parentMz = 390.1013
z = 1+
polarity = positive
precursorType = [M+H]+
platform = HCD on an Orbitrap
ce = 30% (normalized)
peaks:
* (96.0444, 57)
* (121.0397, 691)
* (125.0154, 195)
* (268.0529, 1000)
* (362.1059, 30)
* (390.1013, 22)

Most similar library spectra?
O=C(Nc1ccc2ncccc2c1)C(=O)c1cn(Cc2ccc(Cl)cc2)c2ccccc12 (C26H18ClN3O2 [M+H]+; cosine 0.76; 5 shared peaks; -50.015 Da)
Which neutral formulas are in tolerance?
C12H16F5N5O2S (-1.2 ppm), C22H16ClN3O2 (+2.4 ppm), C13H21F2NO8S (-4.0 ppm), C14H20ClN5O4S (+4.0 ppm), C14H21Cl2N7S (-4.1 ppm); 75 CHNOPSFCl formulas within 5 ppm
Empirical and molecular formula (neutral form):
C22H16ClN3O2
Signature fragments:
125.0154 = chlorobenzyl
Deduced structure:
O=C(Nc1ccncc1)C(=O)c1cn(Cc2ccc(Cl)cc2)c2ccccc12
Library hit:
Indibulin
